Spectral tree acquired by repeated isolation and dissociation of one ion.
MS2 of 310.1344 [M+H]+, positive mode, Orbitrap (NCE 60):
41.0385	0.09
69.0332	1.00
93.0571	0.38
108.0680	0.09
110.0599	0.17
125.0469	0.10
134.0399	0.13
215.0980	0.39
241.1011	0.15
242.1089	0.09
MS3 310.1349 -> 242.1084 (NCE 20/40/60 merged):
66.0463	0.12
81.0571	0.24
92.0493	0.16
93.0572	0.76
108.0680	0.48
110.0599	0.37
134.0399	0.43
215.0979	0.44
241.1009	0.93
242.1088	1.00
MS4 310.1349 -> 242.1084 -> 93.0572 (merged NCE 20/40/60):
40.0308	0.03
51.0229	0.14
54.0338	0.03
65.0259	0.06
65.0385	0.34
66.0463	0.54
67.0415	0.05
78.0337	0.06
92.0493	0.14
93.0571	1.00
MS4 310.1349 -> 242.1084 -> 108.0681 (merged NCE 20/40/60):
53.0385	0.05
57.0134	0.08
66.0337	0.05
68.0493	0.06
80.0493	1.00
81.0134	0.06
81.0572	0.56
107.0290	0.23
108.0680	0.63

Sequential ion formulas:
C18H17FN3O+ -(C4H4O)-> C14H13FN3+
Give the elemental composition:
C18H16FN3O
Structure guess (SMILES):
Cc1ccn2c(NC(=O)C3CC3)c(-c3ccc(F)cc3)nc2c1
